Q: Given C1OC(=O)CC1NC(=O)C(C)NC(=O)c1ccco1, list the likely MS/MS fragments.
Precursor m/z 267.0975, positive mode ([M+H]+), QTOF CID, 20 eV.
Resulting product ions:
-----
85.029  3%
95.013  24%
138.056  100%
165.067  3%
166.051  18%
249.087  2%
267.098  11%
-----
